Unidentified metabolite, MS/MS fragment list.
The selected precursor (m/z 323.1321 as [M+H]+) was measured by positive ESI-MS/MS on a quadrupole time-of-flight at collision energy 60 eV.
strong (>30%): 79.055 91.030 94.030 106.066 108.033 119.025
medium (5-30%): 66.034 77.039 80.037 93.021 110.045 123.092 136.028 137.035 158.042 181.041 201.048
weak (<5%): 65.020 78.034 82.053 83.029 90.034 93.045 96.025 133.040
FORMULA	C15H16F2N4O2
GROUPS	urea; pyridine
SMILES	Cc1cccc(CNC(=O)Nc2cccc(OCC(F)F)n2)n1
